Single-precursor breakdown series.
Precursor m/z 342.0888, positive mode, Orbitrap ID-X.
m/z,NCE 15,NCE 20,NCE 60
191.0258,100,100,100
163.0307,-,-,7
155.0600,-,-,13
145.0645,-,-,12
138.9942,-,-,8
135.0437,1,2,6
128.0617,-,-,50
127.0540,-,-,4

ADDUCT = [M+H]+
FORMULA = C19H16ClNO3
SMILES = Clc1cccc(-c2ccc(CNCc3ccc4c(c3)OCO4)o2)c1
